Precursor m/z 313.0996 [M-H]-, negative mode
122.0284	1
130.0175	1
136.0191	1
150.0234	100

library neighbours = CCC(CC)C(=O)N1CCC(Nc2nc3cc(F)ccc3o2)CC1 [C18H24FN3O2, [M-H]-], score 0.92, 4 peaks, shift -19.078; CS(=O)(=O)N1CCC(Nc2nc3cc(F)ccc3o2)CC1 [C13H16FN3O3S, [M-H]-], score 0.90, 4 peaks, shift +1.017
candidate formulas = C8H17F2N6O3P (+0.3 ppm), C17H15FN2O3 (+0.7 ppm), C15H20FO4P (-4.6 ppm); 54 CHNOPSFCl formulas within 10 ppm
formula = C17H15FN2O3
fragments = 150.0234 C7H3FN2O-
rdbe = 11
groups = phenol; alcohol; benzene ring; aryl fluoride
smiles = Oc1ccc(-c2noc(CC(O)Cc3ccccc3)n2)c(F)c1
instrument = Bruker timsTOF Pro 2
collision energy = 60 eV
ccs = 179.3
